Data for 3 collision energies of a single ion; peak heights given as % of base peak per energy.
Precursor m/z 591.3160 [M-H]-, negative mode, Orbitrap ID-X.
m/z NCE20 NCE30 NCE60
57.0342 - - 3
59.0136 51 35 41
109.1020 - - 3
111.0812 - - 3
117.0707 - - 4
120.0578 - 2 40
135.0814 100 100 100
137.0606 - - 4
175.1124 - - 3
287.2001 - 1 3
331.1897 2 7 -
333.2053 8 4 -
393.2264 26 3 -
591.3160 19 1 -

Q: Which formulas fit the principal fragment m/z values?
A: 393.2264 C22H33O6-; 135.0814 C9H11O-; 120.0578 C8H8O-; 59.0136 C2H3O2-
Q: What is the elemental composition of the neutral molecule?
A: C32H48O10
Q: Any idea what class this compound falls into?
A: Prenol lipids / Triterpenoids
Q: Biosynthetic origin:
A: Terpenoids; Triterpenoids; Cucurbitane triterpenoids
Q: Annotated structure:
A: CC12CC(O)C(C(C)(O)C(=O)CCC(C)(C)OC(C)=O)C1(C)CC(=O)C1(C)C(CC(=O)O)C(C(C)(C)C(=O)O)=CCC12
